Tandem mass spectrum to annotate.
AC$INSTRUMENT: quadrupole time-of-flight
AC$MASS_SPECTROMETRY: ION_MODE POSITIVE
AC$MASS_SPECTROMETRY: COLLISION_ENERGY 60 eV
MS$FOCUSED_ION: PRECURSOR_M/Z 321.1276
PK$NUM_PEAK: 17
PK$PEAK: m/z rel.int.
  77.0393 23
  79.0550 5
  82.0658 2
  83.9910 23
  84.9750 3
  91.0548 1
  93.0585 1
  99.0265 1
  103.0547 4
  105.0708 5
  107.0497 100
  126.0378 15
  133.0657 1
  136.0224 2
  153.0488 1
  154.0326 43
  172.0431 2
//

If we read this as [M+H]+, the neutral should be 321.1276 - 1.0073 = 320.1203 Da.
56 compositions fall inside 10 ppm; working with C16H20N2O3S (+2.7 ppm; RDBE 8).
The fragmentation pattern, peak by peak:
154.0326 C7H8NOS+, loss of C9H13NO2
126.0378 C6H8NS+, loss of C10H13NO3
107.0497 C7H7O+, loss of C9H14N2O2S; hydroxybenzyl
105.0708 C8H9+, loss of C8H12N2O3S
103.0547 C8H7+, loss of C8H14N2O3S
83.9910 C3H2NS+, loss of C13H19NO3
79.0550 C6H7+, loss of C10H14N2O3S
77.0393 C6H5+, loss of C10H16N2O3S; phenyl
Portions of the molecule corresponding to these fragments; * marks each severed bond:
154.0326 *C(=O)c1csc(C(C)C)n1
126.0378 *c1csc(C(C)C)n1
107.0497 *Cc1ccc(O)cc1
83.9910 *c1csc(*)n1
The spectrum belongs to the C16H20N2O3S compound CC(C)c1nc(C(=O)NC(CO)Cc2ccc(O)cc2)cs1.
FYI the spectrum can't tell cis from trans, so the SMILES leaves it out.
